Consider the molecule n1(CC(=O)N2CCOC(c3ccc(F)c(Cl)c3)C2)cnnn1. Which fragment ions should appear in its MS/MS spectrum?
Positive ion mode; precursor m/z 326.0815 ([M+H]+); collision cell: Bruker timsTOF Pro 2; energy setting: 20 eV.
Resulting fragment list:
strong (>30%): 198.0481 214.0426 216.0542 228.0591 270.0810 298.0759
medium (5-30%): 126.0671 129.0666 218.0572
